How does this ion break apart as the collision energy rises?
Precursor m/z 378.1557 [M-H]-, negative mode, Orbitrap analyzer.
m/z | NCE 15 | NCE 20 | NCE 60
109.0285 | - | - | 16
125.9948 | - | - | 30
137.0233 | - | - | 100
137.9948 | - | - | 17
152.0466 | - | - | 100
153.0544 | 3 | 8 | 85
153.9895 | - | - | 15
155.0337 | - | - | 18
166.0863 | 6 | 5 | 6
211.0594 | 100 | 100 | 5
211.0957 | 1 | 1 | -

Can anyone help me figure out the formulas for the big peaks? 153.0544 C8H9O3-; 152.0466 C8H8O3-; 137.0233 C7H5O3-; 125.9948 C5H2O4-
Give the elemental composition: C19H25NO7
Annotated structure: COc1cc(C(=O)OC2(C(=O)O)CC3CCC(C2)N3C)cc(OC)c1OC
